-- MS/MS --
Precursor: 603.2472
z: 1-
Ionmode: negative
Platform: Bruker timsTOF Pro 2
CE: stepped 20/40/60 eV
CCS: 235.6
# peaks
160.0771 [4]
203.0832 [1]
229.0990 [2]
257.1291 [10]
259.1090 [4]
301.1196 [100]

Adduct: [2M-H]-
Formula: C16H18N2O4
Name: (1s,3s)-3-(1-acetyl-2,3-dihydro-1H-indole-5-amido)cyclobutane-1-carboxylic acid
Smiles: CC(=O)N1CCc2cc(C(=O)NC3CC(C(=O)O)C3)ccc21
